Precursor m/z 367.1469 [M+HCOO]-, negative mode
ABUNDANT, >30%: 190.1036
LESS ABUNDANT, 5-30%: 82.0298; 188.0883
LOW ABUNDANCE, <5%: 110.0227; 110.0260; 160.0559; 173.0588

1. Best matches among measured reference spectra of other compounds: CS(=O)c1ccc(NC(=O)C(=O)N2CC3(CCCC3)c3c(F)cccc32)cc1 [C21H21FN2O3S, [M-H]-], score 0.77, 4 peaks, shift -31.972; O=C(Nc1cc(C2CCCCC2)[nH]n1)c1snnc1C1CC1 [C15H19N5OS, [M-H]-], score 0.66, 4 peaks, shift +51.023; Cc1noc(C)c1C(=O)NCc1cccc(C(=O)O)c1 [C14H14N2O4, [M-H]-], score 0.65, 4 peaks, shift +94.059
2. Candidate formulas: C12H21ClF2N6 (+0.8 ppm), C17H20F2N2O2 (-1.8 ppm), C13H16F2N8 (+6.5 ppm), C14H24ClFN2O3 (+8.5 ppm); 39 CHNOPSFCl formulas within 10 ppm
3. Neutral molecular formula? C17H20F2N2O2
4. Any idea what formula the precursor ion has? C18H21F2N2O4-
5. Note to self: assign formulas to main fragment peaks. 190.1036 C12H13FN-, 188.0883 C12H11FN-, 82.0298 C4H4NO-
6. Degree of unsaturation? 8
7. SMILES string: O=C1CCC(C(=O)NCC2(c3c(F)cccc3F)CCCC2)N1
8. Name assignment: N-{[1-(2,6-difluorophenyl)cyclopentyl]methyl}-5-oxopyrrolidine-2-carboxamide
9. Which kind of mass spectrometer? Bruker timsTOF Pro 2
10. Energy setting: 60 eV
11. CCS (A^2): 179.4
